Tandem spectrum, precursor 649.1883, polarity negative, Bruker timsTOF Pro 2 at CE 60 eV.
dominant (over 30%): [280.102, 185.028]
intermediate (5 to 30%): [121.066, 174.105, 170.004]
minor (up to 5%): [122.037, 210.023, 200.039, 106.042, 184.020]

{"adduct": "[2M-H]-", "formula": "C15H19NO5S", "fragments": "280.102 C14H18NO3S-; 185.028 C8H9O3S-; 170.004 C7H6O3S-; 122.037 C7H6O2-; 121.066 C8H9O-", "groups": "carboxylic acid; methoxy; sulfonamide; benzene ring", "smiles": "COc1ccc(S(=O)(=O)N2CC=C(C)CC2)c(CC(=O)O)c1"}
